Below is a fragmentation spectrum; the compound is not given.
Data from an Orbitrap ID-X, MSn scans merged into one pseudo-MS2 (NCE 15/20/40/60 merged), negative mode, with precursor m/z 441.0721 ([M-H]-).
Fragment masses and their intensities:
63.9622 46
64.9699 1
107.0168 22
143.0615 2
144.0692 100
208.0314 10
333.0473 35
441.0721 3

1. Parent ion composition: C19H22ClN2O4S2-
2. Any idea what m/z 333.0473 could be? C16H14ClN2O2S-
3. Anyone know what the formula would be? C19H23ClN2O4S2
4. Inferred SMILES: CCCS(=O)(=O)N1CCCc2cc(NS(=O)(=O)Cc3ccccc3Cl)ccc21
